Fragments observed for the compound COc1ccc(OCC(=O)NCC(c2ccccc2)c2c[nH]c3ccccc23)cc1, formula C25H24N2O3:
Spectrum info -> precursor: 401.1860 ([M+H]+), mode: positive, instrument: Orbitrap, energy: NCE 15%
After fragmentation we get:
strong (>30%): 220.112 284.128
medium (5-30%): 120.081
weak (<5%): 132.081 256.133 401.187
